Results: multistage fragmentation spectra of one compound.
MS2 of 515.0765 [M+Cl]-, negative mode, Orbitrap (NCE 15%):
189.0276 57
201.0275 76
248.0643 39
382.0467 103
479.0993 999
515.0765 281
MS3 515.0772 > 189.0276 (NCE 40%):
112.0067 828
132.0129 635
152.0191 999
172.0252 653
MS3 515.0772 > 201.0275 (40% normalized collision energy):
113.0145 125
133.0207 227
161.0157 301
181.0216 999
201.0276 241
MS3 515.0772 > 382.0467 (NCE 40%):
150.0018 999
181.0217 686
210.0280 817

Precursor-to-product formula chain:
C21H19ClF3N4O4S- -(C14H15ClN2O3S)-> C7H4F3N2O-
Formula: C21H19F3N4O4S
Smiles: Cc1cc(CSc2ccccc2C(=O)NCCNc2ccc(C(F)(F)F)cc2[N+](=O)[O-])on1
